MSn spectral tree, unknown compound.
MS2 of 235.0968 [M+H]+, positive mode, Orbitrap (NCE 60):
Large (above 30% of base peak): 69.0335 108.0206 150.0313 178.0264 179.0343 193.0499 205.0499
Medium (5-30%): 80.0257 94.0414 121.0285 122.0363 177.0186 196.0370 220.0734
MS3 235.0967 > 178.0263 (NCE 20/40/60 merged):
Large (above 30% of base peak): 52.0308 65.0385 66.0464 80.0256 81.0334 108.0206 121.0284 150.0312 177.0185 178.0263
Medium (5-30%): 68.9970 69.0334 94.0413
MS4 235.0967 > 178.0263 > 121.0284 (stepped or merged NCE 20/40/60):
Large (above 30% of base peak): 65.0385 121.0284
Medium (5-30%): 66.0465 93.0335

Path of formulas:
C13H15O4+ -(C4H9)-> C9H6O4+ -(C2HO2)-> C7H5O2+
- Formula: C13H14O4
- Chemotaxonomic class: Organoheterocyclic compounds > Benzopyrans > 1-benzopyrans
- What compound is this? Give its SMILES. COc1cc2c(c3c1C(=O)CC(C)O3)CCO2
- What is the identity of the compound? Antibiotic LL-D253gamma
